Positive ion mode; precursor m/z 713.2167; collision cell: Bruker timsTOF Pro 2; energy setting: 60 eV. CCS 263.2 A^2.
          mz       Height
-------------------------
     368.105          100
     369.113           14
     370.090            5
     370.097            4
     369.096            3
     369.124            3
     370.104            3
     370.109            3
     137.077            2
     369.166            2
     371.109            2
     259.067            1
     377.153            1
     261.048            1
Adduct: [2M+Na]+
Formula: C17H19N3O3S
